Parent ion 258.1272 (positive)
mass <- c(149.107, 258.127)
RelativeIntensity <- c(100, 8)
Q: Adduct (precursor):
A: [M+H]+
Q: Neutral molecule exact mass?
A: 257.1198
Q: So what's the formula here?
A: C11H19N3O2S
Q: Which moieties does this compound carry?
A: sulfonamide, pyrazole
Q: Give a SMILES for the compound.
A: O=S(=O)(CC)NC(C)c1cc2n(n1)CCCC2
Q: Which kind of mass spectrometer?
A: Orbitrap ID-X
Q: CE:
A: 15% (normalized)
